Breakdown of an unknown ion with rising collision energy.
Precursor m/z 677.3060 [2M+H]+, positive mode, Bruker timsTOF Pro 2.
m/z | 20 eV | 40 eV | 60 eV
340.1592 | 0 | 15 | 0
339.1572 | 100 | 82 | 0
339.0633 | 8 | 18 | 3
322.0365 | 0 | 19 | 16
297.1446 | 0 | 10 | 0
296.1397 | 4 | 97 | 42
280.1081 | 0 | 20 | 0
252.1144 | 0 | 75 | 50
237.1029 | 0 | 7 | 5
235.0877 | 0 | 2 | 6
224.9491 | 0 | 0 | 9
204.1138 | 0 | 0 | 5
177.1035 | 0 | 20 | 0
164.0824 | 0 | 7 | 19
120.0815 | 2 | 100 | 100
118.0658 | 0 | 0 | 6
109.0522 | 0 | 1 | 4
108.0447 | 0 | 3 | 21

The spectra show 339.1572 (C17H19N6O2+) as the strongest signal at low energy, with 120.0815 (C8H10N+) taking its place at high energy.
Fragmentation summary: 339.1572 C17H19N6O2+, 120.0815 C8H10N+, 108.0447 C6H6NO+. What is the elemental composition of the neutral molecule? C17H18N6O2. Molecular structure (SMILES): Cc1nnnn1C(Cc1ccccc1)C(=O)NCc1cccc(=O)[nH]1.
